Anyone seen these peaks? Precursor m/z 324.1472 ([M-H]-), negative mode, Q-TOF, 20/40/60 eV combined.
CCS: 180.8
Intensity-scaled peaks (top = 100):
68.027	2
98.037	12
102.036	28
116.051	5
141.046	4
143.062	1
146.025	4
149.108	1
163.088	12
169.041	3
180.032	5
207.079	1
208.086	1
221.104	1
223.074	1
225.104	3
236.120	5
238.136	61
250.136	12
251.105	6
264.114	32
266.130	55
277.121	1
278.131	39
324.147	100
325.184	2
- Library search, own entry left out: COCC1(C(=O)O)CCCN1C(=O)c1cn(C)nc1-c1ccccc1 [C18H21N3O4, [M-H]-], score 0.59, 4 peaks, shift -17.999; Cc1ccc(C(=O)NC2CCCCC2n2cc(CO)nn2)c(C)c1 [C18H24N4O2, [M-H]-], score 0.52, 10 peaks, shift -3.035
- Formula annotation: C17H19N5O2
- Can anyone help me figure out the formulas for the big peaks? 266.130 C16H16N3O-; 264.114 C16H14N3O-; 163.088 C9H11N2O-; 102.036 C7H4N-; 98.037 C3H4N3O-
- 2D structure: N#Cc1cccc(C(=O)NC2CCCCC2n2cc(CO)nn2)c1
